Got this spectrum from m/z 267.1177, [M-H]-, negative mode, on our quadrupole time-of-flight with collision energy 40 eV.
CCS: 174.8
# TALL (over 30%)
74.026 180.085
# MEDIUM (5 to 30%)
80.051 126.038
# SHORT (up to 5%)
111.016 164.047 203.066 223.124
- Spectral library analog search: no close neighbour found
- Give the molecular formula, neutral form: C13H20N2O2S
- Which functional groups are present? carboxylic acid; tertiary amine; piperidine; thiazole
- Translate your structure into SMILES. CC(C)c1csc(C2CCCN(CC(=O)O)C2)n1
